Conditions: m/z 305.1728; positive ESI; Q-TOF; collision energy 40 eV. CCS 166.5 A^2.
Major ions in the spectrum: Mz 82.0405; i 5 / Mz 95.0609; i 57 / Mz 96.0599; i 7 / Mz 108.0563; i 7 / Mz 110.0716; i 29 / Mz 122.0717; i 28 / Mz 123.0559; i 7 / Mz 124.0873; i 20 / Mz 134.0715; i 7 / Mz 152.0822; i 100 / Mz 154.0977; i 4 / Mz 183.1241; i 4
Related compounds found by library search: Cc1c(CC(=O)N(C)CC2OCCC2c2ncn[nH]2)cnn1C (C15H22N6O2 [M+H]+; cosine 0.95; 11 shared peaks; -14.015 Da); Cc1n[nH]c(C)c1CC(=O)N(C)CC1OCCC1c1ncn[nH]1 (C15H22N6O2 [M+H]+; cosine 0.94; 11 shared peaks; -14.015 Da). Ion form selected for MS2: [M+H]+. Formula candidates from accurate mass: C14H20N6O2 (+2.5 ppm), C19H22F2O (+5.4 ppm), C18H24O4 (-6.4 ppm), C9H20F4N6O (+6.7 ppm), C9H18F2N10 (-9.4 ppm); 23 CHNOPSFCl formulas within 10 ppm. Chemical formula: C14H20N6O2. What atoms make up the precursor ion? C14H21N6O2+. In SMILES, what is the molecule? Cc1ccnn1CC(=O)N(C)CC1OCCC1c1ncn[nH]1. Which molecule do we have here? N-methyl-2-(5-methyl-1H-pyrazol-1-yl)-N-{[(2S,3S)-3-(1H-1,2,4-triazol-5-yl)oxolan-2-yl]methyl}acetamide.
